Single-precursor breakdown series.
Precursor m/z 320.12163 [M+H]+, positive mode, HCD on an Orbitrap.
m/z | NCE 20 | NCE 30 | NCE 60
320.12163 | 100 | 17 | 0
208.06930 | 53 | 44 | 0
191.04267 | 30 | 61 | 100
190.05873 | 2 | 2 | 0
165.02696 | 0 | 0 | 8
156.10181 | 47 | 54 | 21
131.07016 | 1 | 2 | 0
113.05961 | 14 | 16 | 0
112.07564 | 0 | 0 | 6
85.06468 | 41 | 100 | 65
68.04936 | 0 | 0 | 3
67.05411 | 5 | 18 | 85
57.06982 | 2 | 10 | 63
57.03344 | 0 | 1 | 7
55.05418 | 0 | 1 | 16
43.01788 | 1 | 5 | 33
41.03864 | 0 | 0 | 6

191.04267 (C7H6F3N2O+) becomes the base peak at high energy, while 320.12163 (C13H17F3N3O3+) holds that role at low energy.
Q: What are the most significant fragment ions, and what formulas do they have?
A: 208.06930 C7H9F3N3O+; 191.04267 C7H6F3N2O+; 156.10181 C8H14NO2+; 113.05961 C6H9O2+; 85.06468 C5H9O+; 67.05411 C5H7+; 57.06982 C4H9+; 55.05418 C4H7+
Q: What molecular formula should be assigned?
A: C13H16F3N3O3
Q: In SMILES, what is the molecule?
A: O=C(NCCn1nc(C(F)(F)F)ccc1=O)C1CCOCC1
